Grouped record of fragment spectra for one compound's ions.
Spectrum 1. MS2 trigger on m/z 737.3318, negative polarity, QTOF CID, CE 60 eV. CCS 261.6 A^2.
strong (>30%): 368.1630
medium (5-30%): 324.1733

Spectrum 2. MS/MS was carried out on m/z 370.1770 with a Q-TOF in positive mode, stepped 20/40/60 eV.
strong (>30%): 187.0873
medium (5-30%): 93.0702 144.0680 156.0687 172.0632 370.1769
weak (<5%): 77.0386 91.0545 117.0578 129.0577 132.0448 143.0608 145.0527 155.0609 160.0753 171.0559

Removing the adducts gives 369.1695 from 737.3318 as [2M-H]-, 369.1697 from 370.1770 as [M+H]+.
1. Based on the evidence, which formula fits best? C20H23N3O4
2. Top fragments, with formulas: from the [2M-H]- precursor, 368.1630 C20H22N3O4-, 324.1733 C19H22N3O2-
3. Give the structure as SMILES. COc1ccc(-n2ccc(CNC(=O)C34CCC(C(=O)O)(CC3)C4)n2)cc1
